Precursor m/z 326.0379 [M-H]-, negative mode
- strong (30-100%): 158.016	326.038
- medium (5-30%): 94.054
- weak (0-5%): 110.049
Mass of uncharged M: 327.0444
Which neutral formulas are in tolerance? C10H15ClFN3O4S (-1.2 ppm), C10H8F2N7O2P (+2.0 ppm), C9H12F6NO3P (-2.2 ppm), C13H14ClN3O3S (+2.3 ppm), C11H11ClFN7S (-5.3 ppm); 92 CHNOPSFCl formulas within 10 ppm
Which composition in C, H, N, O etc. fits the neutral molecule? C13H14ClN3O3S
For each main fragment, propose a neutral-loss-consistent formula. 94.054 C5H6N2-
Name: 6-chloro-4-[(3,5-dimethyl-1H-pyrazol-4-yl)sulfonyl]-3,4-dihydro-2H-1,4-benzoxazine
Give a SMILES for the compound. Cc1n[nH]c(C)c1S(=O)(=O)N1CCOc2ccc(Cl)cc21
MS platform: Bruker timsTOF Pro 2
Energy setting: 20 eV
CCS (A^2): 165.2
